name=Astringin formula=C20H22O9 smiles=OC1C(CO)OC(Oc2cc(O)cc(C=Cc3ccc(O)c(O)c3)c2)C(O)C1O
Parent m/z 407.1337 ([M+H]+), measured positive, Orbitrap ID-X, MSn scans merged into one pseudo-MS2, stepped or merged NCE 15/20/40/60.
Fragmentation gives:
107.0491 / 100%, 245.0811 / 99%, 135.0441 / 93%, 152.0621 / 39%, 181.0650 / 28%, 153.0699 / 26%,
85.0281 / 23%, 136.0520 / 23%, 95.0492 / 21%, 199.0755 / 21%, 51.0230 / 15%, 77.0386 / 15%,
128.0621 / 14%, 123.0441 / 14%, 79.0542 / 12%, 127.0386 / 10%, 68.9971 / 10%, 109.0284 / 10%,
227.0707 / 9%, 69.0333 / 9%
